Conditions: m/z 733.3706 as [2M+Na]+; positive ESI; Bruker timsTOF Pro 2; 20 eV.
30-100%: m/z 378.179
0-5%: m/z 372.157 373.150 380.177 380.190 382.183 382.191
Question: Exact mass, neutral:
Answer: 355.1896
Question: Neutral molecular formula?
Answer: C20H25N3O3
Question: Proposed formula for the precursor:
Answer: C40H50N6NaO6+
Question: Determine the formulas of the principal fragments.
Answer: 378.179 C20H25N3NaO3+
